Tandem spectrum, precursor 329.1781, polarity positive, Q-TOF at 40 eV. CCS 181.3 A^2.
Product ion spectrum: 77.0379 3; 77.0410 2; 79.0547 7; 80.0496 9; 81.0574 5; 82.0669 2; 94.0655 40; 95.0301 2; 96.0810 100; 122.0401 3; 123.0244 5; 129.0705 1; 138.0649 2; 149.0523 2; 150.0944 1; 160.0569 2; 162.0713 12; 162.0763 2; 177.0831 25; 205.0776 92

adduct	[M+H]+
formula	C18H21FN4O
smiles	CC1(c2nnc(-c3cccc(F)c3)o2)CN(CC23CNCC2C3)C1
